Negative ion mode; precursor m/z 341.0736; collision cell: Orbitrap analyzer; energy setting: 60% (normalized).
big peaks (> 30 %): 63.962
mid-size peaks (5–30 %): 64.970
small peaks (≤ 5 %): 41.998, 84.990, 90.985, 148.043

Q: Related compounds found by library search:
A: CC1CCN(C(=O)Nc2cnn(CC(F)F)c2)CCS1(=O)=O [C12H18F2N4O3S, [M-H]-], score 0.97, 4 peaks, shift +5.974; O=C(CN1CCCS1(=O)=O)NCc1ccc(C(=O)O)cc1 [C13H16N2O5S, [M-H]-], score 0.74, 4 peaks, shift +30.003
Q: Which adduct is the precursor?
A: [M-H]-
Q: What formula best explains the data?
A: C15H19ClN2O3S
Q: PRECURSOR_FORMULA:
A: C15H18ClN2O3S-
Q: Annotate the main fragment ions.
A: 90.985 C2H3O2S-, 64.970 HO2S-, 63.962 O2S-
Q: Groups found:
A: sulfone; urea; benzene ring; aryl chloride
Q: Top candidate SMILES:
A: O=C(NC1CCc2c(Cl)cccc21)N1CCCS(=O)(=O)CC1
